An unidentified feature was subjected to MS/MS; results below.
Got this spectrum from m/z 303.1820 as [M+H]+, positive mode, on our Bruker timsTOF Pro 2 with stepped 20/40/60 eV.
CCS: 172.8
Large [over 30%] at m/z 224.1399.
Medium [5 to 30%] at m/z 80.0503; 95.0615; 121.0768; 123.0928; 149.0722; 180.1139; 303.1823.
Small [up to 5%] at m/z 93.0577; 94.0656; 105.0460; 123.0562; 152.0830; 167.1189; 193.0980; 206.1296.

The [M+H]+ assignment implies a neutral mass of 303.1820 - 1.0073 = 302.1747 Da.
formula_candidates=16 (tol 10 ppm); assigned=C16H22N4O2; error=+1.5 ppm; rdbe=8
Fragments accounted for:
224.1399 C11H18N3O2+, loss of C5H5N
180.1139 C9H14N3O+, loss of C7H9NO
149.0722 C8H9N2O+, loss of C8H14N2O
123.0928 C7H11N2+, loss of C9H12N2O2
121.0768 C7H9N2+, loss of C9H14N2O2
95.0615 C5H7N2+, loss of C11H16N2O2
80.0503 C5H6N+, loss of C11H17N3O2
Compound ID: rac-(5R,7S)-N,2,5,7-tetramethyl-N-[(1H-pyrrol-2-yl)methyl]-2H,4H,5H,7H-pyrano[3,4-c]pyrazole-3-carboxamide; molecular formula C16H22N4O2; SMILES CC1Cc2c(nn(C)c2C(=O)N(C)Cc2ccc[nH]2)C(C)O1
